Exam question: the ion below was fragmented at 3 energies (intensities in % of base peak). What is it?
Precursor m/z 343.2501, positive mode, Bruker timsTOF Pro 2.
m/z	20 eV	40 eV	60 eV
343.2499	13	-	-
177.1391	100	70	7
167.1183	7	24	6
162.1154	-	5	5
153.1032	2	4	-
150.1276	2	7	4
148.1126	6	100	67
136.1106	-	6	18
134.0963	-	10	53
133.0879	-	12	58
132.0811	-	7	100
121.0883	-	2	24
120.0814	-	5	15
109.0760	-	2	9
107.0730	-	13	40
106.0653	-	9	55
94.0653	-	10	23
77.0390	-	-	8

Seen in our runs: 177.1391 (C11H17N2+) tops the low-energy scan, 132.0811 (C9H10N+) tops the high-energy scan.
1. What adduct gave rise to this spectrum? [M+H]+
2. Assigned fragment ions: 177.1391 C11H17N2+, 167.1183 C9H15N2O+, 148.1126 C10H14N+, 136.1106 C9H14N+, 134.0963 C9H12N+, 133.0879 C9H11N+, 132.0811 C9H10N+, 121.0883 C8H11N+
3. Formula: C20H30N4O
4. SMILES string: c1cncc(CNCC2CCOC2c2cnn(CC)c2)c1C(C)(C)C
